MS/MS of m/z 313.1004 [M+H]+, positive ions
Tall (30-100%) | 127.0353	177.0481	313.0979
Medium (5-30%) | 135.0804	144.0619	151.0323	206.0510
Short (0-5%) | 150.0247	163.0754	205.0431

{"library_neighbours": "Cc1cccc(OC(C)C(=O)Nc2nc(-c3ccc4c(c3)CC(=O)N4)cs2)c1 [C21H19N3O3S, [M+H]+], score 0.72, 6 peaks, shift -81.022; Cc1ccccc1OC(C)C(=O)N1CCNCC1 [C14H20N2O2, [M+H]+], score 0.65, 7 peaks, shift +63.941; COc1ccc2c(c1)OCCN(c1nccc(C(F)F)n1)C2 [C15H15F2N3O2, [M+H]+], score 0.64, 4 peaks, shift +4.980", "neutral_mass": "312.0932", "candidate_formulas": "C9H17F5N2O2S (+0.1 ppm), C17H16N2O2S (-0.4 ppm), C15H10F2N6 (-1.2 ppm), C11H22Cl2N4S (-3.5 ppm), C10H19ClFN4O2P (+4.2 ppm); 28 CHNOPSFCl formulas within 5 ppm", "formula": "C17H16N2O2S", "precursor_ion": "C17H17N2O2S+", "fragments": "206.0510 C10H10N2OS+; 205.0431 C10H9N2OS+; 177.0481 C9H9N2S+; 151.0323 C7H7N2S+; 135.0804 C9H11O+", "smiles": "Cc1ccccc1OC(C)C(=O)Nc1nc2ccccc2s1", "instrument": "Orbitrap ID-X", "collision_energy": "20% (normalized)"}
